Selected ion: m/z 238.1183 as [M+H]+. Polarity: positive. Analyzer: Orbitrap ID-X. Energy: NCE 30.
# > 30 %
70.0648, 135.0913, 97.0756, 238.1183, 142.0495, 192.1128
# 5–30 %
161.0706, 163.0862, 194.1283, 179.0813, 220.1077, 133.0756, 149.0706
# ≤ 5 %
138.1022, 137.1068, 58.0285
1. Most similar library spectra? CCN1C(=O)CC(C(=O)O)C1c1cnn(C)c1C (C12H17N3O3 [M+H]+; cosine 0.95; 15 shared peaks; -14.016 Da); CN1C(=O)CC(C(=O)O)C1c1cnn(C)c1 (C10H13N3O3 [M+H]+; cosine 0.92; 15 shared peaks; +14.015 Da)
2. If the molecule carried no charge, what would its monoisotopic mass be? 237.1113
3. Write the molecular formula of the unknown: C11H15N3O3
4. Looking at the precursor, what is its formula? C11H16N3O3+
5. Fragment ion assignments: 194.1283 C10H16N3O+, 192.1128 C10H14N3O+, 163.0862 C9H11N2O+, 161.0706 C9H9N2O+, 142.0495 C6H8NO3+, 135.0913 C8H11N2+, 97.0756 C5H9N2+, 70.0648 C4H8N+
6. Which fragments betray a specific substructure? 70.0648 = pyrrolinium (proline/pyrrolidine immonium)
7. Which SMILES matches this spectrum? Cc1c(C2C(C(=O)O)CC(=O)N2C)cnn1C
8. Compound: 2-(1,5-dimethyl-1H-pyrazol-4-yl)-1-methyl-5-oxopyrrolidine-3-carboxylic acid
